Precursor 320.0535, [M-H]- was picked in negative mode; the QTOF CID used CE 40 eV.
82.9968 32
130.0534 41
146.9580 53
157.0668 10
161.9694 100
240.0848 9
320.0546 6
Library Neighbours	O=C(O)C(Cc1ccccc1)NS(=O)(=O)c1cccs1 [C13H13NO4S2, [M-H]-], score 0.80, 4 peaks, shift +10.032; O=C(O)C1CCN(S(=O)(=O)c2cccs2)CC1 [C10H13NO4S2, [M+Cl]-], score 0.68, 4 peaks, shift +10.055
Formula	C14H15N3O2S2
Precursor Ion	C14H14N3O2S2-
Smiles	Cn1nc(CCNS(=O)(=O)c2cccs2)c2ccccc21
